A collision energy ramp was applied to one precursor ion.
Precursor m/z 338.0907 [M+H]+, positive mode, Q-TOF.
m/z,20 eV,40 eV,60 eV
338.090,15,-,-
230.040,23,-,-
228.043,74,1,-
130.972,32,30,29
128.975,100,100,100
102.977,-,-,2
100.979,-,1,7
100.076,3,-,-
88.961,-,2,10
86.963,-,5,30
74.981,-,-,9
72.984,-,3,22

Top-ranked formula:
C15H16ClN3O4
Elucidated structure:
CC1OCCN(C(=O)c2ccoc2Cl)C1c1nc(C2CC2)no1
Putative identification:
(2R,3S)-4-(2-chlorofuran-3-carbonyl)-3-(3-cyclopropyl-1,2,4-oxadiazol-5-yl)-2-methylmorpholine
